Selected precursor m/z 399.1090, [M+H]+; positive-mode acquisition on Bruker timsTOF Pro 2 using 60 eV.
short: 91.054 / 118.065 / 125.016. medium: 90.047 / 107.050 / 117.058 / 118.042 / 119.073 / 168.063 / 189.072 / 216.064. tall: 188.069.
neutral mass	398.1009
formula	C19H18ClF3N2O2
fragments	188.069 C9H9F3N+, 119.073 C8H9N+, 90.047 C7H6+
smiles	CN(Cc1ccc(C(=O)NCC(F)(F)F)cc1)C(=O)Cc1ccc(Cl)cc1
